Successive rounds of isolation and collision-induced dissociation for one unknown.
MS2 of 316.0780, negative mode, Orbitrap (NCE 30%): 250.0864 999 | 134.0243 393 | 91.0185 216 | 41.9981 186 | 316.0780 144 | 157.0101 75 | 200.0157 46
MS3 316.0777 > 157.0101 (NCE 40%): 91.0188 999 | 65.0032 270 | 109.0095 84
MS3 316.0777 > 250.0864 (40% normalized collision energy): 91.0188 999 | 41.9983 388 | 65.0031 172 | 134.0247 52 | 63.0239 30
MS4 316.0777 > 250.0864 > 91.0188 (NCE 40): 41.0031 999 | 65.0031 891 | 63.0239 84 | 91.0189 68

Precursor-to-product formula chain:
C17H12F2NO3- -(C10H9NO)-> C7H3F2O2-
C17H12F2NO3- -(CF2O)-> C16H12NO2- -(C10H9NO)-> C6H3O-
1. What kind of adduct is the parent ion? [M-H]-
2. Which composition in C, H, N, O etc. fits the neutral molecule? C17H13F2NO3
3. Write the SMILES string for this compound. O=C(NC1Cc2ccccc2C1)c1ccc2c(c1)OC(F)(F)O2
